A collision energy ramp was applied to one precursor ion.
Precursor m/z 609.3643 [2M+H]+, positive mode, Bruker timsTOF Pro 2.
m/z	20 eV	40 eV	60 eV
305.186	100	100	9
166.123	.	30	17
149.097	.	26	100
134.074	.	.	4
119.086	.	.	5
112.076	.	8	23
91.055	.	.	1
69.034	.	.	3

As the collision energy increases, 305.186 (C17H25N2O3+) gives way to 149.097 (C10H13O+) as the dominant ion.
- Top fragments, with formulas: 305.186 C17H25N2O3+; 166.123 C10H16NO+; 149.097 C10H13O+; 112.076 C6H10NO+
- Neutral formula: C17H24N2O3
- Resolved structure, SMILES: COc1ccc(C)cc1CCNC(=O)C1CC(C)CC(=O)N1
